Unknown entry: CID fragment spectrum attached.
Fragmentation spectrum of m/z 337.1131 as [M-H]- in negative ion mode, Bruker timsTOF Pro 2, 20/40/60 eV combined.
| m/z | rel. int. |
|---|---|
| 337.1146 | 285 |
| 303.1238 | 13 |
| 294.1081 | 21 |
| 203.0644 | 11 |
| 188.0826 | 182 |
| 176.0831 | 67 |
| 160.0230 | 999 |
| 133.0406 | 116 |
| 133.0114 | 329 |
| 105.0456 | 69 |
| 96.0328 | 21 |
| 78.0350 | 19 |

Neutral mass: 338.1201
State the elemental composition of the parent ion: C18H17N4OS-
Main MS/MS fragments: 176.0831 C9H10N3O-; 160.0230 C9H6NS-; 133.0406 C7H5N2O-; 105.0456 C6H5N2-
Label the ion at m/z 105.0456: C6H5N2-
Product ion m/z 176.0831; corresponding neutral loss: C9H7NS
Proposed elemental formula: C18H18N4OS
How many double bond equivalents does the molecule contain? 12
Predicted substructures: urea, benzene ring, pyridine, thiazole
Suggested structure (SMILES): CC(NC(=O)NCc1cccnc1)c1nc(-c2ccccc2)cs1
